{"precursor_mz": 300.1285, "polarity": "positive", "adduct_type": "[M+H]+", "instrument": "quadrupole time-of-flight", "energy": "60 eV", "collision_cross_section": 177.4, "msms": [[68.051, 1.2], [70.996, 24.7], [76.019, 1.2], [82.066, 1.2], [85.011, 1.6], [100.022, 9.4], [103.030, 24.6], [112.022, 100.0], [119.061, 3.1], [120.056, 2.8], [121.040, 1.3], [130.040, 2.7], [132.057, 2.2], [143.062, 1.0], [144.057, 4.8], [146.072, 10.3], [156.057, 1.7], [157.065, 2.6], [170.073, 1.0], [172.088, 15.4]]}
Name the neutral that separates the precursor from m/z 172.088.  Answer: C5H8N2S
Predicted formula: C15H17N5S
Equivalents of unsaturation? 10
Substructure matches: tertiary amine; aniline nitrogen; nitrile; pyridine; piperazine; thiazole
Compound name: 6-{4-[(2-methyl-1,3-thiazol-5-yl)methyl]piperazin-1-yl}pyridine-3-carbonitrile
Elucidated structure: Cc1ncc(CN2CCN(c3ccc(C#N)cn3)CC2)s1
